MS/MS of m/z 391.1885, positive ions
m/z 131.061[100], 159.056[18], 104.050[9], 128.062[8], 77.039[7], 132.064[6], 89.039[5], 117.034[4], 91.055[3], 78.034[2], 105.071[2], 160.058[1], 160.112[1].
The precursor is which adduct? [M+H]+
Neutral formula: C21H22N6O2
Main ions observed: 128.062 C10H8+, 117.034 C8H5O+, 104.050 C7H6N+, 89.039 C7H5+, 77.039 C6H5+
Structure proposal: C1CC(C(N)=O)(c2ccccc2)CCN1C(=O)Cc1ccc(-n2cnnn2)cc1
Instrument: Bruker timsTOF Pro 2
Energy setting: 60 eV
Collision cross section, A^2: 200.9
